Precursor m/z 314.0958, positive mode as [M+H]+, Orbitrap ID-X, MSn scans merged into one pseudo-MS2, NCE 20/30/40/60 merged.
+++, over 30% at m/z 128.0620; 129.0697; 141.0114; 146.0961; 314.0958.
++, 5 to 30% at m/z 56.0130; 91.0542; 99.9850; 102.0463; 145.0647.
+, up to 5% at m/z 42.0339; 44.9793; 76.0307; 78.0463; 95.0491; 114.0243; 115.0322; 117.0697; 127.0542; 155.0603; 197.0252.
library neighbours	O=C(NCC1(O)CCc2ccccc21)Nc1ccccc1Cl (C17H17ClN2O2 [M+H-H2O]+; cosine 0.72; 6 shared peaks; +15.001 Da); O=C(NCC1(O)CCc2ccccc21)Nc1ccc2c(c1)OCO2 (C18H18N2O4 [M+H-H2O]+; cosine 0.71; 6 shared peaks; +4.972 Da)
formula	C16H15N3O2S
fragments	146.0961 C10H12N+; 145.0647 C10H9O+; 141.0114 C5H5N2OS+; 129.0697 C10H9+; 128.0620 C10H8+; 102.0463 C8H6+; 91.0542 C7H7+; 56.0130 C2H2NO+
smiles	c1cccc(C2CCC3C(=O)N(c4cc(C)ns4)C(=O)N32)c1
